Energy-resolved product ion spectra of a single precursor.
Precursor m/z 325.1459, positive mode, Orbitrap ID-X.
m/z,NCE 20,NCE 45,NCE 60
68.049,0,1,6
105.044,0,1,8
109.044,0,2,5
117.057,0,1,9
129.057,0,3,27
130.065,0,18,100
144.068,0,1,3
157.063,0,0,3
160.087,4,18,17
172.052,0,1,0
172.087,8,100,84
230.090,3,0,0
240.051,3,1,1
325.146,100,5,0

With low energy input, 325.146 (C18H18FN4O+) is the prominent product ion; with high energy input, 130.065 (C9H8N+) is.
{"adduct": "[M+H]+", "fragments": "172.087 C10H10N3+; 160.087 C9H10N3+; 130.065 C9H8N+", "formula": "C18H17FN4O", "smiles": "Cn1nc(-c2ccccn2)cc1CNC(=O)Cc1ccc(F)cc1"}
